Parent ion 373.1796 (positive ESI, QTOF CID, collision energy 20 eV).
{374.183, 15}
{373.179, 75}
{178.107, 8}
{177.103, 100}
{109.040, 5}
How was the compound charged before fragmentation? [M+H]+
Formula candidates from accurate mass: C20H25ClN4O (+1.7 ppm), C11H26F2N8S2 (+9.0 ppm), C10H20F4N10O (-9.3 ppm); 80 CHNOPSFCl formulas within 10 ppm
Provide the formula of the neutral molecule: C20H25ClN4O
Major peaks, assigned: 177.103 C10H13N2O+, 109.040 C5H5N2O+
Annotation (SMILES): Cc1c(C(=O)NC2CCN(c3ccc(Cl)cc3)C2)cnn1C1CCCC1
